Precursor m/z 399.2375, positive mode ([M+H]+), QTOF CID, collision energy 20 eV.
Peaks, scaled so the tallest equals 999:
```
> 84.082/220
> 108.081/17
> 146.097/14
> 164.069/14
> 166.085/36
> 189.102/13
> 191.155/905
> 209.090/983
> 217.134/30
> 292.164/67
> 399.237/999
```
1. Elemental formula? C20H29F3N4O
2. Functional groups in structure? tertiary amine; aniline nitrogen; urea; benzene ring; piperidine; trifluoromethyl
3. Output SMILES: CN(c1ccccc1)C1CCN(C(=O)NC2CCN(CC(F)(F)F)CC2)CC1
